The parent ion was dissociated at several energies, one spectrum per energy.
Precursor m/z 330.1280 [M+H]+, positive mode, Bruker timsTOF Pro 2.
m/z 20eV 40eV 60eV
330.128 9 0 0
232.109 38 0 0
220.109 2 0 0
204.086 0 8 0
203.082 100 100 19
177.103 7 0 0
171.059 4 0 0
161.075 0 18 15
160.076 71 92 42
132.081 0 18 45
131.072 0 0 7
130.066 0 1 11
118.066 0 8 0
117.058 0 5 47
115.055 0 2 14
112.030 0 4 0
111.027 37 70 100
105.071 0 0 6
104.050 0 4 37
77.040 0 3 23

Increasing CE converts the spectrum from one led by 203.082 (C11H11N2O2+) to one led by 111.027 (C6H7S+).
Main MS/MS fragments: 232.109 C12H14N3O2+; 203.082 C11H11N2O2+; 160.076 C10H10NO+; 132.081 C9H10N+; 130.066 C9H8N+; 117.058 C8H7N+; 115.055 C9H7+; 111.027 C6H7S+. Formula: C17H19N3O2S. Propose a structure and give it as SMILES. Cc1ccsc1CNC(=O)NC1CC(=O)N(c2ccccc2)C1.
